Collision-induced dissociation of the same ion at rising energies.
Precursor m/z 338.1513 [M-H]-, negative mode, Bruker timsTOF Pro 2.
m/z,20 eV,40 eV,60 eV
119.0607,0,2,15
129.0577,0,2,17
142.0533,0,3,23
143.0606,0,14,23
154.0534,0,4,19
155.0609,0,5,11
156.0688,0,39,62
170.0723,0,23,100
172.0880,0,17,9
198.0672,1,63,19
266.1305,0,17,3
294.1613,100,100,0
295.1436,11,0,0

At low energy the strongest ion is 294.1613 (C18H20N3O-), but at high energy 170.0723 (C10H8N3-) outgrows it.
{"formula": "C19H21N3O3", "smiles": "O=C(CC1=CCCCC1)NCc1cccc(-n2ccc(C(=O)O)n2)c1"}
